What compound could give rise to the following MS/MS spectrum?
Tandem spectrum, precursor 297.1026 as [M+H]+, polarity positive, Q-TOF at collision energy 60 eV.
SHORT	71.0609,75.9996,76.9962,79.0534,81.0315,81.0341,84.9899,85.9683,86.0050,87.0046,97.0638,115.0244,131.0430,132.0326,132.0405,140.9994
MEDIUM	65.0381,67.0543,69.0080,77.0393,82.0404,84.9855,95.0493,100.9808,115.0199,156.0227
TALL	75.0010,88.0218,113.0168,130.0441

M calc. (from [M+H]+): 297.1026 - 1.0073 = 296.0953 Da
At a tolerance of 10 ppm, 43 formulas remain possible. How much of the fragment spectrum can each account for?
C9H17FN4O4S -0.4 ppm, 97%
C12H16N4O3S +3.4 ppm, 98%
C7H17ClN8OS +6.3 ppm, 98%
C7H14F2N8OS -8.8 ppm, 99%
Result: C12H16N4O3S (+3.4 ppm, RDBE 7). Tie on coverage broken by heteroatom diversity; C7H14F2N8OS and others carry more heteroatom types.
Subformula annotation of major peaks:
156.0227 C5H6N3OS+, loss of C7H11NO2
130.0441 C4H8N3S+, loss of C8H9NO3
113.0168 C4H5N2S+, loss of C8H12N2O3
97.0638 C6H9O+, loss of C6H8N4O2S
95.0493 C6H7O+, loss of C6H10N4O2S
84.9855 C2HN2S+, loss of C10H16N2O3
77.0393 C6H5+, loss of C6H12N4O3S
67.0543 C5H7+, loss of C7H10N4O3S
65.0381 C5H5+, loss of C7H12N4O3S
These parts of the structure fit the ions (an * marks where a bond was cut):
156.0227 *C(=O)Nc1nnc(CC)s1
130.0441 *Nc1nnc(CC)s1
113.0168 *c1nnc(CC)s1
97.0638 *CC(*)c1ccco1
Pretty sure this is CCc1nnc(NC(=O)NC(COC)c2ccco2)s1 - formula checks out as C12H16N4O3S.
